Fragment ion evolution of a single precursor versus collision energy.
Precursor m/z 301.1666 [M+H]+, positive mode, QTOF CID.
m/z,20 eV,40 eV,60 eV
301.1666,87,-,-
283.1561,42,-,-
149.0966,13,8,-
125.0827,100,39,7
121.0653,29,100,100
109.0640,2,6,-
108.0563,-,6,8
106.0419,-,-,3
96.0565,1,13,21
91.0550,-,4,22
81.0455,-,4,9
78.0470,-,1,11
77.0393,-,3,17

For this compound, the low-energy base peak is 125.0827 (C5H9N4+) and the high-energy base peak is 121.0653 (C8H9O+).
FRAGMENTS: 283.1561 C16H19N4O+; 149.0966 C10H13O+; 125.0827 C5H9N4+; 121.0653 C8H9O+; 96.0565 C4H6N3+; 91.0550 C7H7+; 78.0470 C6H6+; 77.0393 C6H5+
FORMULA: C16H20N4O2
SMILES: COc1ccc(CC(C)C(=O)NCc2nccc(N)n2)cc1
NAME: N-[(4-aminopyrimidin-2-yl)methyl]-3-(4-methoxyphenyl)-2-methylpropanamide
